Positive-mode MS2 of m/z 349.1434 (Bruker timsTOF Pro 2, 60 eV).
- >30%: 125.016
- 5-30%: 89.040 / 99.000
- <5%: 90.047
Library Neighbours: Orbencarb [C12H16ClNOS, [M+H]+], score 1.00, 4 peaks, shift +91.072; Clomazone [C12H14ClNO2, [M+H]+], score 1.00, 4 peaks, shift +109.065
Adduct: [M+H]+
Candidate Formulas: C20H22F2OS (+0.5 ppm), C17H21ClN4O2 (+2.4 ppm), C12H23F3N2O4S (+8.8 ppm); 81 CHNOPSFCl formulas within 10 ppm
Formula: C17H21ClN4O2
Fragments: 125.016 C7H6Cl+; 90.047 C7H6+; 89.040 C7H5+
Rdbe: 9
Name: 1-[(3-chlorophenyl)methyl]-3-[(3-cyclopropyl-1,2,4-oxadiazol-5-yl)methyl]-1-(propan-2-yl)urea
Smiles: CC(C)N(Cc1cccc(Cl)c1)C(=O)NCc1nc(C2CC2)no1
